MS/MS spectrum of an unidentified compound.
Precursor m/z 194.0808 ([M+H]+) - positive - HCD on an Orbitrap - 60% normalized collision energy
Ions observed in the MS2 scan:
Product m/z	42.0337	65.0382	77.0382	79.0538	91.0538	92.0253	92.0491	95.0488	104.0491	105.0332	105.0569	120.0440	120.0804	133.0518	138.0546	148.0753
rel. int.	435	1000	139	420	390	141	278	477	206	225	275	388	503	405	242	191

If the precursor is [M+H]+, then M = 194.0808 - 1.0073 = 193.0735 Da.
At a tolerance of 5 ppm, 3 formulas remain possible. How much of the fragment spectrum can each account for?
C8H13F2NS -0.8 ppm, 32%
C10H11NO3 -1.9 ppm, 100%
C5H12ClN5O +2.5 ppm, 12%
Peak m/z 95.0488 is consistent with C6H7O+, a subformula of C10H11NO3 but not of C8H13F2NS.
Note: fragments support C10H11NO3 best. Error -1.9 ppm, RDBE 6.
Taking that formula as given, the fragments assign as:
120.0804 C8H10N+, loss of C2H2O3
95.0488 C6H7O+, loss of C4H5NO2
79.0538 C6H7+, loss of C4H5NO3
65.0382 C5H5+, loss of C5H7NO3
42.0337 C2H4N+, loss of C8H8O3
We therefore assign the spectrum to CN1CCOc2c(C(=O)O)cccc21, a compound of formula C10H11NO3.
